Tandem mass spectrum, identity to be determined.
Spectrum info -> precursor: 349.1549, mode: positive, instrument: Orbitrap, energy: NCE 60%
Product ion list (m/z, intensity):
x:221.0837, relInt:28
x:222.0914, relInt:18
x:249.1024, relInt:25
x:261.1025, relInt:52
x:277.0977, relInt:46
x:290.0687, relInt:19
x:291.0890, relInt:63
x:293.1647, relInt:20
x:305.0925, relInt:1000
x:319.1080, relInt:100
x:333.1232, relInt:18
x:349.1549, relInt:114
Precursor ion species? [M+H]+. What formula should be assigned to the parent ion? C21H21N2O3+. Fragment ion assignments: 319.1080 C19H15N2O3+, 305.0925 C18H13N2O3+, 277.0977 C17H13N2O2+, 261.1025 C17H13N2O+. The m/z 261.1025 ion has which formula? C17H13N2O+. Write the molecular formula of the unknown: C21H20N2O3. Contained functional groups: aniline nitrogen, benzene ring. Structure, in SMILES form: CCN(CC)c1ccc2cc(-c3nc4cc(C)ccc4o3)c(=O)oc2c1.
